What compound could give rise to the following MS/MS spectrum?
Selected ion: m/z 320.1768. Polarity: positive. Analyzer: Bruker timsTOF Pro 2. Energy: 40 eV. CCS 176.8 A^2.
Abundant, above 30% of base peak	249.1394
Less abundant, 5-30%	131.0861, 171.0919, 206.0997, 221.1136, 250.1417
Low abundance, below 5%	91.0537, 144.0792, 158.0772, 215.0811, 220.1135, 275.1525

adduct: [M+H]+
neutral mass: 319.1685
precursor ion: C20H22N3O+
fragments: 275.1525 C19H19N2+, 249.1394 C17H17N2+, 171.0919 C11H11N2+, 131.0861 C10H11+, 91.0537 C7H7+
diagnostic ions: 91.0537 = benzyl/tropylium
formula: C20H21N3O
smiles: c1ccccc1C(NC(C)C(=O)Nc1cccc(C#N)c1)C1CC1
